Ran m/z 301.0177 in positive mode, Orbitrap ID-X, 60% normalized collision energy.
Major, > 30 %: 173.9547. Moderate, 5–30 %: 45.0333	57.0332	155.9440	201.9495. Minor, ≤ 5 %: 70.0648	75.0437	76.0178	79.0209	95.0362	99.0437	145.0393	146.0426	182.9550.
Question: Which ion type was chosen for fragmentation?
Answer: [M+H]+
Question: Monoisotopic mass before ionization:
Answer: 300.0110
Question: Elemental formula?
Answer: C11H13BrN2O3
Question: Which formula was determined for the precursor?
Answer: C11H14BrN2O3+
Question: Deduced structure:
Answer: O=C(NCC1COCCO1)c1ncccc1Br
